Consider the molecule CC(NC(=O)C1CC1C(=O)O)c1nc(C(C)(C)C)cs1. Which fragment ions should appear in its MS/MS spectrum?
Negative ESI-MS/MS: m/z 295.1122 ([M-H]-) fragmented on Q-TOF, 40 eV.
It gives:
140.054 100 C7H10NS-
125.031 57 C6H7NS-
124.023 8 C6H6NS-
